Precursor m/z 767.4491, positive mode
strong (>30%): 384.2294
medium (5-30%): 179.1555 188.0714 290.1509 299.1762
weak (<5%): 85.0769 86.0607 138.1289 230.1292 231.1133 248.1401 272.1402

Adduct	[2M+H]+
Formula	C22H29N3O3
Fragments	384.2294 C22H30N3O3+; 299.1762 C18H23N2O2+; 290.1509 C15H20N3O3+; 188.0714 C11H10NO2+; 179.1555 C11H19N2+
Rdbe	10
Groups	amide, lactam, benzene ring, piperazine
Smiles	CC(=O)N1CCN(C(=O)c2ccc3c(c2)NC(=O)C3(C)C)CC12CCCCC2
Instrument	Bruker timsTOF Pro 2
Collision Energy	20/40/60 eV combined
Ccs	282.4
